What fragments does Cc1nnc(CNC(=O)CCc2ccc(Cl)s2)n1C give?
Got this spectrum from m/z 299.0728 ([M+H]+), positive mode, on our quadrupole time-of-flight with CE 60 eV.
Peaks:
[69.045] 2, [87.000] 3, [94.995] 2 = C5H3S+, [98.072] 100 = C4H8N3+, [109.011] 6 = C6H5S+, [110.072] 36 = C5H8N3+, [111.067] 4 = C4H7N4+, [125.083] 14 = C5H9N4+, [130.972] 40 = C5H4ClS+, [138.067] 3 = C6H8N3O+
CCS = 157.5
